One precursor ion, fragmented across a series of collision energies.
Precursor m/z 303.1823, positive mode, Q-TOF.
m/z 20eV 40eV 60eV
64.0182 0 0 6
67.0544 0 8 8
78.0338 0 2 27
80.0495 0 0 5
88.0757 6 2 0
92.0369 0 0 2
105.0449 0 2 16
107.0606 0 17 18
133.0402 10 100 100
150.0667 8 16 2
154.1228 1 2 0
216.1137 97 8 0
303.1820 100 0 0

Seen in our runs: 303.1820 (C16H23N4O2+) tops the low-energy scan, 133.0402 (C7H5N2O+) tops the high-energy scan.
Q: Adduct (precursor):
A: [M+H]+
Q: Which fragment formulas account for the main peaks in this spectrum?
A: 216.1137 C12H14N3O+; 150.0667 C7H8N3O+; 133.0402 C7H5N2O+; 107.0606 C6H7N2+; 105.0449 C6H5N2+; 78.0338 C5H4N+
Q: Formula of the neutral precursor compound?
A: C16H22N4O2
Q: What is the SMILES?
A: n1(C)c(C#N)ccc1C(=O)NC1CCCC1N1CCC(O)C1
